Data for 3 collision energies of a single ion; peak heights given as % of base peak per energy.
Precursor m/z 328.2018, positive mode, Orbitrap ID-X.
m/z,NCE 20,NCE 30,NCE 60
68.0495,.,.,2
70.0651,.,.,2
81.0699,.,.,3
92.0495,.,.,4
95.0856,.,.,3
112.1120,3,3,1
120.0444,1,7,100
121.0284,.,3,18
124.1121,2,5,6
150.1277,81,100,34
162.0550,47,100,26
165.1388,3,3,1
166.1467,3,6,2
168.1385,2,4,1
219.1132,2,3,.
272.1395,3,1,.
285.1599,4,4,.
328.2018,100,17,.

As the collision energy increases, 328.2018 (C19H26N3O2+) gives way to 120.0444 (C7H6NO+) as the dominant ion.
Question: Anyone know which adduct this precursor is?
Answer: [M+H]+
Question: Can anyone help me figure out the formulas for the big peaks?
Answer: 162.0550 C9H8NO2+; 150.1277 C10H16N+; 120.0444 C7H6NO+
Question: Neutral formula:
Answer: C19H25N3O2
Question: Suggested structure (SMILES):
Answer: CC(=O)Nc1ccc(C(=O)N2CC(N3CC4CCCC4C3)C2)cc1
